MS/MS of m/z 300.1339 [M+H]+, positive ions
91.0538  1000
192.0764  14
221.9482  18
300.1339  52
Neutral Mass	299.1270
Formula	C16H17N3O3
Fragments	91.0538 C7H7+
Smiles	c1ccc(CN(CCC(=O)O)C(=O)c2cc(C)ncn2)cc1
Instrument	Orbitrap ID-X
Collision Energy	20% (normalized)
